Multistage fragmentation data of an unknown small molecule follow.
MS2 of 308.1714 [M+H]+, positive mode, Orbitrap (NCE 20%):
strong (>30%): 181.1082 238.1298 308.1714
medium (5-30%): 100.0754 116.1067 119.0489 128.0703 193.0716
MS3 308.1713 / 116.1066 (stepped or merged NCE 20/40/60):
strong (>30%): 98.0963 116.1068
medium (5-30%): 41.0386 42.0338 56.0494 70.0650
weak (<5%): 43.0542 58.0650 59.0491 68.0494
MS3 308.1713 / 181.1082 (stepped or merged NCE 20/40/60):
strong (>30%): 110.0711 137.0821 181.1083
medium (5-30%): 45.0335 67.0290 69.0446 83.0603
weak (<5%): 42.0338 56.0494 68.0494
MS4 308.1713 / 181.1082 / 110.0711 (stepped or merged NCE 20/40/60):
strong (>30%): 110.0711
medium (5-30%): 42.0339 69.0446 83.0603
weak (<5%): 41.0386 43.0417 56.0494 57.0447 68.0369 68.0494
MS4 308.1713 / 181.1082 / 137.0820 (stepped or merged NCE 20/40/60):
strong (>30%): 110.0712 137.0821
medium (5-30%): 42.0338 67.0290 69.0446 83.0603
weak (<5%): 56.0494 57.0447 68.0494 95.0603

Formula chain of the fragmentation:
C14H22N5O3+, minus C6H9NO2 gives C8H13N4O+, minus C3H5NO gives C5H8N3+
C14H22N5O3+, minus C6H9NO2 gives C8H13N4O+, minus C2H4O gives C6H9N4+
{"formula": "C14H21N5O3", "smiles": "CCCC(=O)NCC(=O)Nc1cnc(N2CCOCC2)nc1"}
